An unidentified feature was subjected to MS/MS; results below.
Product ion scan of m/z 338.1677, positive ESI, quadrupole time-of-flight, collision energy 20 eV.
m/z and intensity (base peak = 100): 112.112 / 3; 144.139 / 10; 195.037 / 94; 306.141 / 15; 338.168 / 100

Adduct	[M+H]+
Formula	C17H21F2N3O2
Smiles	COC1CCN(C(=O)c2ccc3[nH]c(C(F)F)nc3c2)CC1(C)C
